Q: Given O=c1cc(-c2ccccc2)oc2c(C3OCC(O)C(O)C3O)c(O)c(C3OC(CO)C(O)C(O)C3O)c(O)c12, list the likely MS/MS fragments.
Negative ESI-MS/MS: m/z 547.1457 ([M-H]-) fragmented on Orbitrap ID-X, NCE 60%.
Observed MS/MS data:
peaks = [
    (281.081, 1.000, "C17H13O4-"),
    (337.070, 0.480, "C19H13O6-"),
    (309.075, 0.405, "C18H13O5-"),
    (280.073, 0.387, "C17H12O4-"),
    (367.080, 0.265, "C20H15O7-"),
    (349.070, 0.163, "C20H13O6-"),
    (307.060, 0.147, "C18H11O5-"),
    (321.075, 0.146, "C19H13O5-")
]
